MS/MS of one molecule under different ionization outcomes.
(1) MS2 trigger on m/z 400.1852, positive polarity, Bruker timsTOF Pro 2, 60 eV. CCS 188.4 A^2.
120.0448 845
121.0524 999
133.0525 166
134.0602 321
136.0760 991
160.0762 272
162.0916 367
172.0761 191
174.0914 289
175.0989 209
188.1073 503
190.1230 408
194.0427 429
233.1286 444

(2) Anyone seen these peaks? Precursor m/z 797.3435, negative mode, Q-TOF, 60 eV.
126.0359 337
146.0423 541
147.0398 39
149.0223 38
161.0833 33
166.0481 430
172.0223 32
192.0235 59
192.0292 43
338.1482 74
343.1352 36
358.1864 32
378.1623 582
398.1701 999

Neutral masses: 399.1779 from 400.1852 as [M+H]+, 399.1754 from 797.3435 as [2M-H]-.
1. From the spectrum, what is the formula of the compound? C19H24F3N3O3
2. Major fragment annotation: from the [M+H]+ precursor, 233.1286 C13H17N2O2+; 188.1073 C12H14NO+; 136.0760 C8H10NO+; 121.0524 C7H7NO+; 120.0448 C7H6NO+
3. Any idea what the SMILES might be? COc1ccccc1N1CCC(CNC(=O)C2CCC(C(F)(F)F)NC2=O)C1
4. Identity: N-{[1-(2-methoxyphenyl)pyrrolidin-3-yl]methyl}-2-oxo-6-(trifluoromethyl)piperidine-3-carboxamide
